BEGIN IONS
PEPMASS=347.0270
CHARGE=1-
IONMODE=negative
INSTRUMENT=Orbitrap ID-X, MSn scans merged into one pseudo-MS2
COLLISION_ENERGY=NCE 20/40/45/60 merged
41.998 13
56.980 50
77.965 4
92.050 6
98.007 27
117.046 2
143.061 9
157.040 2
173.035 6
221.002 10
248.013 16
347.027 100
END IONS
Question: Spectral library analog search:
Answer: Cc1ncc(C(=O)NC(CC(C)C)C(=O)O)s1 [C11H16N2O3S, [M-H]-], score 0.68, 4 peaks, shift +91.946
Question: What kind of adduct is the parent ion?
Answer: [M-H]-
Question: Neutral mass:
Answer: 348.0351
Question: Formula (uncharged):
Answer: C14H12N4O3S2
Question: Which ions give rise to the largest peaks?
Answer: 248.013 C10H6N3O3S-; 143.061 C9H7N2-; 98.007 C4H4NS-; 77.965 NO2S-; 41.998 CNO-
Question: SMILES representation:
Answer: Cc1ncc(C(=O)NS(=O)(=O)c2cnn(-c3ccccc3)c2)s1
